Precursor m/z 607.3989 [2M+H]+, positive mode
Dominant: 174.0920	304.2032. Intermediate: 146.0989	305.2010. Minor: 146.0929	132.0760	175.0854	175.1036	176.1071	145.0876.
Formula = C17H25N3O2
Fragments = 304.2032 C17H26N3O2+; 174.0920 C11H12NO+
Smiles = CN(C)C1CN(C(=O)c2cc(C3CC3)[nH]c2C2CC2)CC1O
Instrument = Bruker timsTOF Pro 2
Collision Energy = stepped 20/40/60 eV
